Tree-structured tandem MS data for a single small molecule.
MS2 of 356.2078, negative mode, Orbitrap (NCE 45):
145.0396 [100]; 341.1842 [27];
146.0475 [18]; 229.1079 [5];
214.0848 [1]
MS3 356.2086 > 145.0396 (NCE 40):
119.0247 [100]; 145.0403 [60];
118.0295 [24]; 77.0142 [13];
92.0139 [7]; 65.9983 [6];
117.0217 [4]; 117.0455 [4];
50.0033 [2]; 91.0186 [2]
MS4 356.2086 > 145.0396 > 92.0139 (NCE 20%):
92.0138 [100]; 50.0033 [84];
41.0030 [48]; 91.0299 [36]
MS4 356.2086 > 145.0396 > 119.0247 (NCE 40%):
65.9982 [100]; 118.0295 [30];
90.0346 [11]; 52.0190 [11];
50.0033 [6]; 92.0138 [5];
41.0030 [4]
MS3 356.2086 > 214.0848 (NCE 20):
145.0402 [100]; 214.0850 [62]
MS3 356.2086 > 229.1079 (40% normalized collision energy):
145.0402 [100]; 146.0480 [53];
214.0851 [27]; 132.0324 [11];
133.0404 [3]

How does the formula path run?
C19H26N5O2- -(C8H16NO)-> C11H10N4O-
C19H26N5O2- -(C7H13NO)-> C12H13N4O-
1. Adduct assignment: [M-H]-
2. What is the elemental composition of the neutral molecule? C19H27N5O2
3. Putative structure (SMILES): COc1ccc2nc(CN3CCN(CC(=O)N4CCCC4)CC3)[nH]c2c1
